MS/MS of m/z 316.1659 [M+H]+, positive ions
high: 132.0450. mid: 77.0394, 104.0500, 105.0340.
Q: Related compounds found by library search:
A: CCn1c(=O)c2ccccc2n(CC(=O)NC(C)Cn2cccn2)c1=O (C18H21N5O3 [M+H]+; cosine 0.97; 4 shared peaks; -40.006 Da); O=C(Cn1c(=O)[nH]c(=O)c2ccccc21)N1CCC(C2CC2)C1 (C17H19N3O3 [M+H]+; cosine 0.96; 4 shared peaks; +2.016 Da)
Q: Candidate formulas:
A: C17H21N3O3 (+1.1 ppm), C12H24F3N3OS (-1.9 ppm), C11H22N7O2P (+4.3 ppm), C8H26N7O2PS (-6.4 ppm), C12H27F2N3S2 (-9.0 ppm); 34 CHNOPSFCl formulas within 10 ppm
Q: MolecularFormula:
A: C17H21N3O3
Q: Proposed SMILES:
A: CC(C)(CNC(=O)Cn1c(=O)[nH]c(=O)c2ccccc21)C1CC1
Q: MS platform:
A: Bruker timsTOF Pro 2
Q: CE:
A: 60 eV
Q: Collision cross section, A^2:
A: 173.7
